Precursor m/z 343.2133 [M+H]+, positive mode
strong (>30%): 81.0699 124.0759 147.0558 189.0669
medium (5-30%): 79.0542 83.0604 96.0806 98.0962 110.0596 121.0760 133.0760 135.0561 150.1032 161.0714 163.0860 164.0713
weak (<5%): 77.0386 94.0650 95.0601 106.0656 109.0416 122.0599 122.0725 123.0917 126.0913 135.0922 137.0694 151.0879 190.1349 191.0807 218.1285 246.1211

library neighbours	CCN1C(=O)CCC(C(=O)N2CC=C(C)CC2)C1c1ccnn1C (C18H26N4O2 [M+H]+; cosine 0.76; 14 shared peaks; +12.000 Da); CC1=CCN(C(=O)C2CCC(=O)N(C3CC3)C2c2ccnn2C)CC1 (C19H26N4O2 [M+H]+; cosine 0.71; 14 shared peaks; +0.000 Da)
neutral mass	342.2056
candidate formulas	C19H26N4O2 (+1.3 ppm), C12H31FN6S2 (+7.2 ppm), C16H30N4O2S (-8.5 ppm); 34 CHNOPSFCl formulas within 10 ppm
formula	C19H26N4O2
precursor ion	C19H27N4O2+
groups	amide; lactam; pyrazole
smiles	CC1=CCCN(C(=O)C2CCC(=O)N(C3CC3)C2c2ccnn2C)C1
instrument	Bruker timsTOF Pro 2
collision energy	40 eV
ccs	184.3
